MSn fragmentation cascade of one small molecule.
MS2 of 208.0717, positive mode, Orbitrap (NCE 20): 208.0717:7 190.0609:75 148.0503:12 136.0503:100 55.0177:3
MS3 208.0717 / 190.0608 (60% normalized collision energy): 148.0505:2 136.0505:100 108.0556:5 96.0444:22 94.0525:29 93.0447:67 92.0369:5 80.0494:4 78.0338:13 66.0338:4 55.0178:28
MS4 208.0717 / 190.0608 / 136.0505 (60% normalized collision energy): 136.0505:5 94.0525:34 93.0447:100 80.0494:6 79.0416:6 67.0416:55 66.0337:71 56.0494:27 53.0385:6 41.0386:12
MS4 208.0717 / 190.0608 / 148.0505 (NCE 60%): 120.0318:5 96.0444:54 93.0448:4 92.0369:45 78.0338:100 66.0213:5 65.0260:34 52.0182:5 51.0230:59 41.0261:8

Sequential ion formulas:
C9H10N3O3+, minus H2O gives C9H8N3O2+, minus C3H2O gives C6H6N3O+
C9H10N3O3+, minus H2O gives C9H8N3O2+, minus C2H2O gives C7H6N3O+
1. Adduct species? [M+H]+
2. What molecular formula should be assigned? C9H9N3O3
3. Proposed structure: O=C(O)CCn1nc2ccccn2c1=O
